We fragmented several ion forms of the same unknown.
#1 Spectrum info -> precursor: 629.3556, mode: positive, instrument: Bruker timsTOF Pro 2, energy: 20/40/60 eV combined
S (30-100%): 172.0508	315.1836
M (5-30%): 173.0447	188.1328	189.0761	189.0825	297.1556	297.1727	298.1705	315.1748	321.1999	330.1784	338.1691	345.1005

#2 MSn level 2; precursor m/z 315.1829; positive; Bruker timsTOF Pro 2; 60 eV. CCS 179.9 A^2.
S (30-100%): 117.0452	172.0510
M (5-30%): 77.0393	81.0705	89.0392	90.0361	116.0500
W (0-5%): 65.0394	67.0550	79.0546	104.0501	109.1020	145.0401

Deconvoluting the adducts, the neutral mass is 314.1742 from 629.3556 as [2M+H]+; 314.1756 from 315.1829 as [M+H]+.
FORMULA: C17H22N4O2
FRAGMENTS: from the [M+H]+ precursor, 172.0510 C9H6N3O+, 81.0705 C6H9+, 79.0546 C6H7+, 77.0393 C6H5+, 67.0550 C5H7+
SMILES: C1(O)CCCCC1(C)CNC(=O)c1cnn(-c2ccccc2)n1
